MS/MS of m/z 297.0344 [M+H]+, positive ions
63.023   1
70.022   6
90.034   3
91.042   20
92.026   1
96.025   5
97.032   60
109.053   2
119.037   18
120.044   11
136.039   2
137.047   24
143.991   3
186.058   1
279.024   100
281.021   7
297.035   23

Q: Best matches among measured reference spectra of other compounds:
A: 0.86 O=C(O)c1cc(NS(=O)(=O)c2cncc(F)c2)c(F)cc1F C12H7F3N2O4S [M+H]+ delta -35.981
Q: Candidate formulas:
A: C12H9FN2O4S (+1.4 ppm), C12H12ClF3OS (+7.3 ppm), C11H12Cl2F2N2O (-7.9 ppm), C14H7F3O4 (-8.5 ppm); 74 CHNOPSFCl formulas within 10 ppm
Q: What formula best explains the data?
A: C12H9FN2O4S
Q: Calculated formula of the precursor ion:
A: C12H10FN2O4S+
Q: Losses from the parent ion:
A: H2O (water) to 279.024
Q: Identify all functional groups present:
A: carboxylic acid; aniline nitrogen; sulfonamide; benzene ring; pyridine; aryl fluoride
Q: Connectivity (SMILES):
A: O=C(O)c1cccc(NS(=O)(=O)c2cncc(F)c2)c1
Q: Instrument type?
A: Bruker timsTOF Pro 2
Q: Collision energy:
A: 20/40/60 eV combined
Q: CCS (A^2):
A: 160.3
